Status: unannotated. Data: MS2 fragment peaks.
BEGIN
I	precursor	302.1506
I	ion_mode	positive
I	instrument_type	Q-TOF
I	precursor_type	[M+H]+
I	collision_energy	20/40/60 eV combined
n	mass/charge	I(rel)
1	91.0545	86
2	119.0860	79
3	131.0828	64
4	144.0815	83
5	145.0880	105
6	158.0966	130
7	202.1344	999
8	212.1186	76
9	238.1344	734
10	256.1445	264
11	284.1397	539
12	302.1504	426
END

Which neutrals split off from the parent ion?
H2O (water) to 284.1397; CH2O2 (formic acid (or H2O + CO)) to 256.1445
Formula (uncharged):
C16H19N3O3
Which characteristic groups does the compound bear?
carboxylic acid; amide; benzene ring; pyrazole
Compound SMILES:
Cc1cc(C)c(-c2cc(NC(=O)CCC(=O)O)[nH]n2)cc1C
